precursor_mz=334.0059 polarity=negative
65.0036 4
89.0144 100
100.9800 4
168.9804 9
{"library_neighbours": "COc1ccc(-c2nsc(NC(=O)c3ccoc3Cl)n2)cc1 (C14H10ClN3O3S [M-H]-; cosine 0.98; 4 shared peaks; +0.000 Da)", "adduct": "[M-H]-", "formula": "C14H10ClN3O3S", "fragments": "100.9800 C4H2ClO-, 65.0036 C4HO-", "smiles": "c1(NC(=O)c2ccoc2Cl)nc(-c2cccc(OC)c2)ns1", "instrument": "Bruker timsTOF Pro 2", "collision_energy": "60 eV", "ccs": "177.4"}
